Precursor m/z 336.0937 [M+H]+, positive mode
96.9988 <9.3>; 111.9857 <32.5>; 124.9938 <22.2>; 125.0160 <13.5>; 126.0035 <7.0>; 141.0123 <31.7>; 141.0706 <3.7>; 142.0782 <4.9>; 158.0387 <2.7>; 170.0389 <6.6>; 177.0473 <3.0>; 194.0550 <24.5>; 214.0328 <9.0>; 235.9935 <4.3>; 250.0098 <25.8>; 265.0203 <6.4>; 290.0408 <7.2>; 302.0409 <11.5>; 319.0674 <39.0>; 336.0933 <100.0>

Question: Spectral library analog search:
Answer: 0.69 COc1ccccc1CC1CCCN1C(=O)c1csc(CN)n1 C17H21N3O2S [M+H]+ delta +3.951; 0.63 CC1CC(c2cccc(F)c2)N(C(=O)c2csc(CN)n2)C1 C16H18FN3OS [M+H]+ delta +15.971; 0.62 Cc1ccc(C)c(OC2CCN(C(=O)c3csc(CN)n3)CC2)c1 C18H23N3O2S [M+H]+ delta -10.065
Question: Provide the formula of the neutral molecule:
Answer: C16H18ClN3OS
Question: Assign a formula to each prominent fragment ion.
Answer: 319.0674 C16H16ClN2OS+, 141.0123 C5H5N2OS+, 111.9857 C4H2NOS+
Question: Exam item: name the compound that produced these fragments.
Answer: 1-(4-{2-[(2-chlorophenyl)methyl]pyrrolidine-1-carbonyl}-1,3-thiazol-2-yl)methanamine
Question: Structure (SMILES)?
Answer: NCc1nc(C(=O)N2CCCC2Cc2ccccc2Cl)cs1
Question: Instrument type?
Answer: Bruker timsTOF Pro 2
Question: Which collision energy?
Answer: 20/40/60 eV combined
Question: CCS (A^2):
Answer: 170.4
